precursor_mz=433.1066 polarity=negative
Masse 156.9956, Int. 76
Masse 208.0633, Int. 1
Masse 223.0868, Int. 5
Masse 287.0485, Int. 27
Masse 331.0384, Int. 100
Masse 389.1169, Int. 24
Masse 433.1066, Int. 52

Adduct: [M-H]-
Neutral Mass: 434.1148
Formula: C20H22N2O7S
Fragments: 389.1169 C19H21N2O5S-; 331.0384 C15H11N2O5S-; 287.0485 C14H11N2O3S-; 156.9956 C6H5O3S-
Class: Benzenoids > Benzene and substituted derivatives > Benzoic acids and derivatives
Smiles: CC(C)(C)C(=O)Oc1ccc(S(=O)(=O)Nc2ccccc2C(=O)NCC(=O)O)cc1
Name: Sivelestat
Instrument: Orbitrap ID-X
Collision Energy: NCE 20%
